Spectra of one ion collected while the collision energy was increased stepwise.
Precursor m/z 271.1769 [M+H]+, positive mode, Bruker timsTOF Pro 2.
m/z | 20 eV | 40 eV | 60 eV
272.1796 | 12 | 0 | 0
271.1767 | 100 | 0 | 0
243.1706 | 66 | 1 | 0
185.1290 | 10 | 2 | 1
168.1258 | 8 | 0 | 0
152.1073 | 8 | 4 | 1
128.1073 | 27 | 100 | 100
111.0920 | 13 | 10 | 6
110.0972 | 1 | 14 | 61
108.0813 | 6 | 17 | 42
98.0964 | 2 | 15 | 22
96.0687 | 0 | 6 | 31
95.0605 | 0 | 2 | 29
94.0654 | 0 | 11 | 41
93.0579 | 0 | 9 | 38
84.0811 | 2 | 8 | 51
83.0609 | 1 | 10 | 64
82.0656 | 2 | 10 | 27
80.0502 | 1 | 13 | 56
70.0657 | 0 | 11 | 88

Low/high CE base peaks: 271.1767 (C12H23N4O3+) / 128.1073 (C7H14NO+).
fragments	128.1073 C7H14NO+, 110.0972 C7H12N+, 108.0813 C7H10N+, 98.0964 C6H12N+, 94.0654 C6H8N+, 93.0579 C6H7N+, 84.0811 C5H10N+, 82.0656 C5H8N+
formula	C12H22N4O3
smiles	C(c1cn(CC(O)CO)nn1)N1CC(C)OC(C)C1
